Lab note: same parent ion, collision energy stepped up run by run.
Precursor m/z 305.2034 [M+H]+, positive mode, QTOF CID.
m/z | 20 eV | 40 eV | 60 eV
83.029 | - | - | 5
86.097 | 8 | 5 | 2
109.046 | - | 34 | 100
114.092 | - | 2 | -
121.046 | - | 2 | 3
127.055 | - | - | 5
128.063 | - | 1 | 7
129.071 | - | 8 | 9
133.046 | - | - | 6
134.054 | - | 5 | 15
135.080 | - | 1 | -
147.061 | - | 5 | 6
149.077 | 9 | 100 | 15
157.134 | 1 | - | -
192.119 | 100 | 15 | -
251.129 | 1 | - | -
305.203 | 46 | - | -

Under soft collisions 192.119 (C12H15FN+) leads; under hard collisions 109.046 (C7H6F+) leads.
Question: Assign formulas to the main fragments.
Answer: 192.119 C12H15FN+, 149.077 C10H10F+, 134.054 C9H7F+, 109.046 C7H6F+
Question: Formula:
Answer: C18H25FN2O
Question: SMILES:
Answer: CC(NC1CC(c2ccccc2F)C1)C(=O)N1CCCCC1
